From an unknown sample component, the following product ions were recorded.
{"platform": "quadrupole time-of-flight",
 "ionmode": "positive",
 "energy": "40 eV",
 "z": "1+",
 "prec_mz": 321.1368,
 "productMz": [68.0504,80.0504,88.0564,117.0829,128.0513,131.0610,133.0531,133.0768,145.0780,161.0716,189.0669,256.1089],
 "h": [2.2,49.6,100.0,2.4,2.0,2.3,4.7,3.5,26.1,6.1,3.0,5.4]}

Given [M+H]+, one obtains M = 321.1368 - 1.0073 = 320.1295 Da.
Accurate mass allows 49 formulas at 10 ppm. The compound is C15H17FN4O3 (+3.3 ppm, 9 rings plus double bonds).
Annotated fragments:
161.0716 C6H10FN2O2+, loss of C9H8N2O
145.0780 C6H10FN2O+, loss of C9H8N2O2
133.0768 C5H10FN2O+, loss of C10H8N2O2
88.0564 C4H7FN+, loss of C11H11N3O3
Everything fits (2S,4R)-4-fluoro-1-[2-oxo-2-(3-oxo-1,2,3,4-tetrahydroquinoxalin-1-yl)ethyl]pyrrolidine-2-carboxamide, C15H17FN4O3, SMILES c1ccc2c(c1)N(C(=O)CN1CC(F)CC1C(N)=O)CC(=O)N2.
